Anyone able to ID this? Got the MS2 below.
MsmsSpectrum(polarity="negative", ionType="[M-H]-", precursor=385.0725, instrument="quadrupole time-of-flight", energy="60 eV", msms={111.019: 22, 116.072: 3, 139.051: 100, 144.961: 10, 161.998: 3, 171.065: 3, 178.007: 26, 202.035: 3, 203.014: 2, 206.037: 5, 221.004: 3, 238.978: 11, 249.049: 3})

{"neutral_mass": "386.0800", "precursor_ion": "C17H19Cl2N2O4-", "fragments": "238.978 C10H5Cl2N2O-, 206.037 C11H9ClNO-, 178.007 C9H5ClNO-, 144.961 C6H3Cl2-, 139.051 C6H7N2O2-", "formula": "C17H20Cl2N2O4", "rdbe": "8", "groups": "carboxylic acid, amide, benzene ring, pyrrolidine, aryl chloride", "smiles": "CCC(CNC(=O)C1CCCN1C(=O)c1cc(Cl)cc(Cl)c1)C(=O)O", "name": "2-({[1-(3,5-dichlorobenzoyl)pyrrolidin-2-yl]formamido}methyl)butanoic acid"}
